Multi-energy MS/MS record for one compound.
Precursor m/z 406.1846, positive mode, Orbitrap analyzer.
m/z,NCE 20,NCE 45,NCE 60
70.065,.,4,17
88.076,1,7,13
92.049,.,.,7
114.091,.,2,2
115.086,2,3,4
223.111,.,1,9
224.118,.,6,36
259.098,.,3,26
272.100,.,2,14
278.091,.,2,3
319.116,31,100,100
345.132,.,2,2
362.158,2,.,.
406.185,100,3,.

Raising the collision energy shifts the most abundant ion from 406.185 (C20H23F3N5O+) to 319.116 (C16H14F3N4+).
Adduct: [M+H]+
Fragments: 319.116 C16H14F3N4+; 88.076 C4H10NO+; 70.065 C4H8N+
Formula: C20H22F3N5O
Smiles: Cc1cc(N2CCN(CCO)CC2)n2nc(C(F)(F)F)c(-c3ccccc3)c2n1
Name: 2-(4-(5-methyl-3-phenyl-2-(trifluoromethyl)pyrazolo[1,5-a]pyrimidin-7-yl)piperazin-1-yl)ethanol
